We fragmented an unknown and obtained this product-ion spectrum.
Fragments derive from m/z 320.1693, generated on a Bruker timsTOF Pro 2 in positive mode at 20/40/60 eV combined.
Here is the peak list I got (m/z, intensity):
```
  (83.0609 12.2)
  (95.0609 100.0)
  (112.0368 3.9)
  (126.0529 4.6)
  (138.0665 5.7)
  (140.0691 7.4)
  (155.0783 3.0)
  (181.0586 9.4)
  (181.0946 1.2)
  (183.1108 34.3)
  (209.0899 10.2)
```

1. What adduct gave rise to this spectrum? [M+H]+
2. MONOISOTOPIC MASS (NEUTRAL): 319.1620
3. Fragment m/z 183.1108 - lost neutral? C6H7N3O
4. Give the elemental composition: C13H20F3N5O
5. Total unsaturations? 5
6. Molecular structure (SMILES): Cn1cc(CNC(=O)N2CCCN(CC(F)(F)F)CC2)cn1
